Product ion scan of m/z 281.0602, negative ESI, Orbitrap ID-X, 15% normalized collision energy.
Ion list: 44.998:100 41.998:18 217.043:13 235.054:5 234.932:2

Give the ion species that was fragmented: [M+HCOO]-
Based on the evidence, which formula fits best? C11H12N2O2S
Peak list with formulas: 235.054 C11H11N2O2S-, 217.043 C11H9N2OS-, 44.998 CHO2-, 41.998 CNO-
Precursor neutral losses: CH2O2 (formic acid from the adduct) to 235.054
Structural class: Organoheterocyclic compounds > Benzothiophenes > 1-benzothiophenes
Please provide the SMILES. CC(c1cc2ccccc2s1)N(O)C(N)=O
Compound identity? Zileuton
